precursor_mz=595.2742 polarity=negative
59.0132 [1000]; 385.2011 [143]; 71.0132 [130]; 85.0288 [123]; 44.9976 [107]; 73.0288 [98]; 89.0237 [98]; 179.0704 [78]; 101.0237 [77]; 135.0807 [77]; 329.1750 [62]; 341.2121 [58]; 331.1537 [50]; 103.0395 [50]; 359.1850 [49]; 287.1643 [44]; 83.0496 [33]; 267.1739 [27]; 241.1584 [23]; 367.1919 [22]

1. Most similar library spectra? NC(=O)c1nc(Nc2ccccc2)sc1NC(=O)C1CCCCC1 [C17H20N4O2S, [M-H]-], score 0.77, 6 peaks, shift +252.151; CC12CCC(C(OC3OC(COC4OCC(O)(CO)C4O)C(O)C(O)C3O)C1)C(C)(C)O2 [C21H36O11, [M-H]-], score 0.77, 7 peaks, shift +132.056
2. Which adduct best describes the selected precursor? [M+HCOO]-
3. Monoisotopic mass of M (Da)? 550.2778
4. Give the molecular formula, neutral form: C29H42O10
5. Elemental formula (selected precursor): C30H43O12-
6. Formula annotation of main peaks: 385.2011 C23H29O5-, 71.0132 C3H3O2-, 59.0132 C2H3O2-
7. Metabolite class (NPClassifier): Terpenoids > Steroids > Cardenolides
8. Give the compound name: Convallatoxin
9. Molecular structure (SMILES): CC1OC(OC2CCC3(C=O)C4CCC5(C)C(C6=CC(=O)OC6)CCC5(O)C4CCC3(O)C2)C(O)C(O)C1O
10. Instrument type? Orbitrap ID-X
11. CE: NCE 60%
